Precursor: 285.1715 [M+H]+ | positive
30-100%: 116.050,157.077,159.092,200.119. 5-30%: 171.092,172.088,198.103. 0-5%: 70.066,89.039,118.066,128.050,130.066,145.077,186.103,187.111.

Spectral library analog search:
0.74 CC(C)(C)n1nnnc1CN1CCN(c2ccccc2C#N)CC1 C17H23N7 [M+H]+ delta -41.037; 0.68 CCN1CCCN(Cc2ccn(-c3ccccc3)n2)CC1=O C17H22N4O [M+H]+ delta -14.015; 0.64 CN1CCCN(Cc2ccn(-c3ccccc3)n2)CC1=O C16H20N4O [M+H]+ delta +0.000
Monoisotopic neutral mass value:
284.1637
Suggest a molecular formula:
C16H20N4O
Give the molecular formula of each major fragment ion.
200.119 C12H14N3+; 198.103 C12H12N3+; 172.088 C10H10N3+; 171.092 C11H11N2+; 159.092 C10H11N2+; 157.077 C10H9N2+
Inferred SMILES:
Cc1nc(CN(C)CC(=O)NC2CC2)nc2ccccc12
Instrument:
Bruker timsTOF Pro 2
Collision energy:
40 eV
CCS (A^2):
167.7
